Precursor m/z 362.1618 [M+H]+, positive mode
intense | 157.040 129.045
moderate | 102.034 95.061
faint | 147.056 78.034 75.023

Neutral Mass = 361.1539
Formula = C20H19N5O2
Fragments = 157.040 C9H5N2O+, 129.045 C8H5N2+, 95.061 C5H7N2+, 78.034 C5H4N+
Smiles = O=C(Nc1ccccn1)C1CCCN(C(=O)c2ccc3nccnc3c2)C1
Instrument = Bruker timsTOF Pro 2
Collision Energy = 60 eV
Ccs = 187.0
